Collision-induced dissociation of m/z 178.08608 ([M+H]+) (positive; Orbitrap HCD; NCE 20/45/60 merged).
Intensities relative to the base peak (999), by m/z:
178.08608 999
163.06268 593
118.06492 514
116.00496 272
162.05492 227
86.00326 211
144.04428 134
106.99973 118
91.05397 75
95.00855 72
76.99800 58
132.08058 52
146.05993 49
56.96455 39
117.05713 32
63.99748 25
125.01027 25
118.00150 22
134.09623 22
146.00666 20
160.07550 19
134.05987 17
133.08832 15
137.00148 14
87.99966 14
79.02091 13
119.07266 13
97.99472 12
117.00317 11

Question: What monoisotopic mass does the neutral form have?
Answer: 177.0790
Question: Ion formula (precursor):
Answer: C10H12NO2+
Question: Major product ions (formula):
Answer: 163.06268 C9H9NO2+; 162.05492 C9H8NO2+; 118.06492 C8H8N+
Question: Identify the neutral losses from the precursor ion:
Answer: CH3 (a methyl radical) to 163.06268
Question: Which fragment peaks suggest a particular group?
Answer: 91.05397 = benzyl/tropylium
Question: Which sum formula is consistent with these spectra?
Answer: C10H11NO2
Question: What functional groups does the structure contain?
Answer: carboxylic acid, aniline nitrogen, benzene ring
Question: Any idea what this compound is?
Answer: 1-Methylindoline-5-carboxylic acid
Question: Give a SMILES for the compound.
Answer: C1CN(C)c2ccc(C(=O)O)cc21
